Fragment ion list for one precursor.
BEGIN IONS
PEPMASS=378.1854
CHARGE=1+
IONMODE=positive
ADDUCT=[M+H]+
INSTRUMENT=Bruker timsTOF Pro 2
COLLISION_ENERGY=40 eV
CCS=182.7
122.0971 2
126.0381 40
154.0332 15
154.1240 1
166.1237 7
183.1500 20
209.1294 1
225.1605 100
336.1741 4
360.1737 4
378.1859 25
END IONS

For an [M+H]+ ion, the uncharged species has mass 378.1854 - 1.0073 = 377.1781 Da.
Accurate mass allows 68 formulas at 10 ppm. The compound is C19H27N3O3S (+2.1 ppm, 8 rings plus double bonds).
Interpretation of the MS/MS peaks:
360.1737 C19H26N3O2S+, loss of water (H2O)
336.1741 C17H26N3O2S+, loss of ketene (C2H2O)
225.1605 C12H21N2O2+, loss of C7H7NOS
183.1500 C10H19N2O+, loss of C9H9NO2S
166.1237 C10H16NO+, loss of C9H12N2O2S
154.0332 C7H8NOS+, loss of C12H20N2O2
126.0381 C6H8NS+, loss of C13H20N2O3
Substructures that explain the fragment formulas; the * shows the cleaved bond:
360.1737 *CC1C(C*)C2(CCN(C(=O)Cc3csc(CC)n3)CC2)CN1C(C)=O
336.1741 *N1CC2(CCN(C(=O)Cc3csc(CC)n3)CC2)C2COCC21
225.1605 *N1CCC2(CC1)CN(C(C)=O)C1COCC12
183.1500 *N1CCC2(CC1)CN(*)C1COCC12
Spectrum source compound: CCc1nc(CC(=O)N2CCC3(CC2)CN(C(C)=O)C2COCC23)cs1, C19H27N3O3S.
